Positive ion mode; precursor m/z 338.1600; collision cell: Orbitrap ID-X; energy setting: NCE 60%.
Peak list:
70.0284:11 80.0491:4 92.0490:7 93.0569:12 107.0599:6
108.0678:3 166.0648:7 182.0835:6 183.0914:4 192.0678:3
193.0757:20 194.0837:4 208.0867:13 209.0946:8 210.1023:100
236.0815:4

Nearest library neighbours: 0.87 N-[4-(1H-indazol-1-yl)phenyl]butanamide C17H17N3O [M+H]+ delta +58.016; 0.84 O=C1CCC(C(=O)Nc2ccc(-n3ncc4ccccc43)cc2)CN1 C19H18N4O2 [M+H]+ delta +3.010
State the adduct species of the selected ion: [M+H]+
MONOISOTOPIC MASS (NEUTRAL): 337.1539
Which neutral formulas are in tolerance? C13H20ClN9 (-0.9 ppm), C15H23ClF3N3 (-1.6 ppm), C11H24FN7S2 (+2.5 ppm), C18H19N5O2 (-3.4 ppm); 20 CHNOPSFCl formulas within 5 ppm
Elemental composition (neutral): C18H19N5O2
Any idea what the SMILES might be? CNC(=O)NCCC(=O)Nc1ccc(-n2ncc3ccccc32)cc1
